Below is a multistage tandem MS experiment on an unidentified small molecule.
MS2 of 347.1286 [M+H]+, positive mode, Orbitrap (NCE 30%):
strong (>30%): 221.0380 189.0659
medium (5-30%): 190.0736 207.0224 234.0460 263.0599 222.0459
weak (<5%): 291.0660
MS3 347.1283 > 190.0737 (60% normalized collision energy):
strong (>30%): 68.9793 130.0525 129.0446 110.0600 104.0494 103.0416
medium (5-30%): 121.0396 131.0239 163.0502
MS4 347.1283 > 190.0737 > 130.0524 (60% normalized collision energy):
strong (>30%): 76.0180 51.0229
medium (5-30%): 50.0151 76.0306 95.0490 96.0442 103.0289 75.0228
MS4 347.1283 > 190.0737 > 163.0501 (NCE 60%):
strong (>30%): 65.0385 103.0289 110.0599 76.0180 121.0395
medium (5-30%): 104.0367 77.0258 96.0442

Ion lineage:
C15H19N6O2S+ -(C5H9N4S)-> C10H10N2O2+ -(C2H4O2)-> C8H6N2+
C15H19N6O2S+ -(C5H9N4S)-> C10H10N2O2+ -(C2H3)-> C8H7N2O2+
{"formula": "C15H18N6O2S", "smiles": "COC(=O)c1cccn2cc(CSc3nnnn3C(C)(C)C)nc12"}
